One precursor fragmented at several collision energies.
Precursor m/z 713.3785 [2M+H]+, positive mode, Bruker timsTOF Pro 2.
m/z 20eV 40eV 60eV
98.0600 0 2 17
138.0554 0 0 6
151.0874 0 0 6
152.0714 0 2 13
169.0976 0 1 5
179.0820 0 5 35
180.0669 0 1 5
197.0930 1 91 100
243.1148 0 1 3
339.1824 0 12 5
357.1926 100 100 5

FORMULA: C19H24N4O3
NAME: N-(6-oxopiperidin-3-yl)-3-{3-[4-(propan-2-yl)phenyl]-1,2,4-oxadiazol-5-yl}propanamide
SMILES: CC(C)c1ccc(-c2noc(CCC(=O)NC3CCC(=O)NC3)n2)cc1
